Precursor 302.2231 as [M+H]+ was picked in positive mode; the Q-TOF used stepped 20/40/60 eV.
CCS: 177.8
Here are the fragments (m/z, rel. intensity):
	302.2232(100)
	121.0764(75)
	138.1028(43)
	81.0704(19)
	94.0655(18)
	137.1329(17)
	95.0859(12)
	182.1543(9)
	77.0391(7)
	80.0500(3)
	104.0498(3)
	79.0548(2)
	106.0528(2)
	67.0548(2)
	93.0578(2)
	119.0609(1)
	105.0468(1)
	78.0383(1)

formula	C18H27N3O
groups	amide, pyrazole
smiles	O=C(NC1CCc2[nH]ncc2C1)C1CCCC2CCCCC21
